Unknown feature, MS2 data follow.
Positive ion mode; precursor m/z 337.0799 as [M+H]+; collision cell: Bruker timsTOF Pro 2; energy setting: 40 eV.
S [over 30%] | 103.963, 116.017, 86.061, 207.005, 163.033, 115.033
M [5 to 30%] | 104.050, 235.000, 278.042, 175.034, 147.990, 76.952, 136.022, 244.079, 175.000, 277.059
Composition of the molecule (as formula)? C14H16N4O2S2. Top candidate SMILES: n1sc(SCC(=O)NCCNC(C)=O)nc1-c1ccccc1.
